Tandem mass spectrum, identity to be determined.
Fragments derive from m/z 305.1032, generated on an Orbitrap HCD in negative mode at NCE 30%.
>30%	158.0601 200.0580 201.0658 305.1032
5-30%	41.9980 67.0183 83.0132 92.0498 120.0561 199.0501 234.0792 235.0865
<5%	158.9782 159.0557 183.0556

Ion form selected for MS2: [M-H]-. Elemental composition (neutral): C17H14N4O2. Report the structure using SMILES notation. Cc1onc(-c2ccccc2)c1C(=O)NN=Cc1ccncc1.
